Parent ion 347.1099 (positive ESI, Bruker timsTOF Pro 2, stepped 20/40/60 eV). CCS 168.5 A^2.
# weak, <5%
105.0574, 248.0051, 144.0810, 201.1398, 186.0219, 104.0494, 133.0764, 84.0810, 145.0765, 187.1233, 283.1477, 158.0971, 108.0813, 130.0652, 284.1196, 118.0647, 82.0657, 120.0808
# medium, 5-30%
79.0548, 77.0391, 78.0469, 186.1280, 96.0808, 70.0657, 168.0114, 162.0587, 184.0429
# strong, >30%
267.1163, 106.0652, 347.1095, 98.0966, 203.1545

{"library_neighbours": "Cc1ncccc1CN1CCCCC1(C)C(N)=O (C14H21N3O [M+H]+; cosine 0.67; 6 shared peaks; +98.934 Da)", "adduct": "[M+H]+", "formula": "C14H22N2O4S2", "fragments": "267.1163 C13H19N2O2S+, 106.0652 C7H8N+, 98.0966 C6H12N+, 96.0808 C6H10N+, 79.0548 C6H7+, 78.0469 C6H6+, 77.0391 C6H5+, 70.0657 C4H8N+", "diagnostic_ions": "77.0391 = phenyl", "smiles": "CS(=O)(=O)Cc1cccc(NS(=O)(=O)N2CCCCCC2)c1", "name": "N-[3-(methanesulfonylmethyl)phenyl]azepane-1-sulfonamide"}
